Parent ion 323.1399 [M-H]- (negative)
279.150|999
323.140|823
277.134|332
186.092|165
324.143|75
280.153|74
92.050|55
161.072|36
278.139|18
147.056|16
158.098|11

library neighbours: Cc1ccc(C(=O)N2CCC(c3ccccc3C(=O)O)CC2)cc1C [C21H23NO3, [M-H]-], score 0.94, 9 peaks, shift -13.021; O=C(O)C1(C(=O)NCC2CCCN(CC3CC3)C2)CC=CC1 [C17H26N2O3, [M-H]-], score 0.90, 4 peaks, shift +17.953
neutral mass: 324.1474
formula: C19H20N2O3
fragments: 279.150 C18H19N2O-; 277.134 C18H17N2O-; 186.092 C12H12NO-
groups: carboxylic acid, amide, benzene ring, pyridine, piperidine
smiles: Cc1ccc(C(=O)N2CCC(c3ccccc3C(=O)O)CC2)cn1
name: 2-[1-(6-methylpyridine-3-carbonyl)piperidin-4-yl]benzoic acid
instrument: Bruker timsTOF Pro 2
collision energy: 20 eV
ccs: 264.9
